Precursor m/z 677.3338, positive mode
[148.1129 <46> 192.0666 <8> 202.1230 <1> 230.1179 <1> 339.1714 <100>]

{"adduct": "[2M+H]+", "formula": "C20H22N2O3", "fragments": "339.1714 C20H23N2O3+, 192.0666 C10H10NO3+, 148.1129 C10H14N+", "name": "N-(2-hydroxyphenyl)-5-oxo-1-[3-(propan-2-yl)phenyl]pyrrolidine-3-carboxamide", "smiles": "C(=O)(Nc1ccccc1O)C1CC(=O)N(c2cccc(C(C)C)c2)C1", "instrument": "Bruker timsTOF Pro 2", "collision_energy": "20/40/60 eV combined", "ccs": "258.3"}
